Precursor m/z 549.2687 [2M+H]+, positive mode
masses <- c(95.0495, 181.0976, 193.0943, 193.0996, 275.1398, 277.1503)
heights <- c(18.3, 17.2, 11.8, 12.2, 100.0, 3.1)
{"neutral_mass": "274.1317", "formula": "C15H18N2O3", "fragments": "275.1398 C15H19N2O3+, 181.0976 C9H13N2O2+, 95.0495 C6H7O+", "rdbe": "8", "smiles": "Cc1ccc(CN(C(=O)c2ccc(O)nc2)C(C)C)o1", "instrument": "Bruker timsTOF Pro 2", "collision_energy": "20 eV", "ccs": "231.5"}
